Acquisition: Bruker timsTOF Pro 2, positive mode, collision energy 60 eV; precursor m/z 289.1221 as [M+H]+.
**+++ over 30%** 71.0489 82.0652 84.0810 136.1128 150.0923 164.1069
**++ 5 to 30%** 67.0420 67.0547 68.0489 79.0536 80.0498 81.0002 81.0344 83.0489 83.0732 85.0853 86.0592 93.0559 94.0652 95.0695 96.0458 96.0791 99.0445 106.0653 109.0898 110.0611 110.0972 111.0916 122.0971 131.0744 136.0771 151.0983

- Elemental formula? C12H20N2O4S
- What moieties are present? amide; pyrrolidine
- Annotated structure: CC1(C(N)=O)CCN(C(=O)C2(S(C)(=O)=O)CCC2)C1
